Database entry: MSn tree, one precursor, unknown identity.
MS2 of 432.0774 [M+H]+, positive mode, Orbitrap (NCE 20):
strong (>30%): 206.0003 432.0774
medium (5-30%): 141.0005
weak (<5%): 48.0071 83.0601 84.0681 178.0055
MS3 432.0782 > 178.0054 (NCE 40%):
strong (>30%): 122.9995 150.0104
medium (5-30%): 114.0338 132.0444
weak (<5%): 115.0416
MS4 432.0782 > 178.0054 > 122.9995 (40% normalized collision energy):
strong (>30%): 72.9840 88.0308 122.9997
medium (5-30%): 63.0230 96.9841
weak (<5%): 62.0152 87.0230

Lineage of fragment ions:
C20H19ClN3O4S+ -(C11H14N2O3S)-> C9H5ClNO+ -(C2HNO)-> C7H4Cl+
Molecular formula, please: C20H18ClN3O4S
Putative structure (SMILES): O=C(c1cc(=O)[nH]c2ccc(Cl)cc12)N1CCN(S(=O)(=O)c2ccccc2)CC1
